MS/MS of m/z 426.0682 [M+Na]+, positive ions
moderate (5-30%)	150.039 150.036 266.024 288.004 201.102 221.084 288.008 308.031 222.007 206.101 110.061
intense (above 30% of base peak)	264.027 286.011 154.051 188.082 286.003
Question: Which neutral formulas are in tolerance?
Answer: C15H14N7O5P (-1.1 ppm), C12H21NO12S (+1.3 ppm), C17H17N5O3S2 (+4.2 ppm), C19H15ClF5NO (+6.8 ppm), C17H20ClFNO5P (+9.5 ppm); 205 CHNOPSFCl formulas within 10 ppm
Question: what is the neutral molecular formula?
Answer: C17H17N5O3S2
Question: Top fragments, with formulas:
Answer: 264.027 C11H10N3OS2+
Question: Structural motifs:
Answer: amide, imide, aniline nitrogen, urea, thioether, benzene ring, furan
Question: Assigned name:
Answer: 1-[(furan-2-yl)methyl]-3-[2-({5-[(4-methylphenyl)amino]-1,3,4-thiadiazol-2-yl}sulfanyl)acetyl]urea
Question: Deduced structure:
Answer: Cc1ccc(Nc2nnc(SCC(=O)NC(=O)NCc3ccco3)s2)cc1
Question: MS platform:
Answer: Bruker timsTOF Pro 2
Question: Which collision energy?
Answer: 40 eV
Question: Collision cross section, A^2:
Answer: 193.4
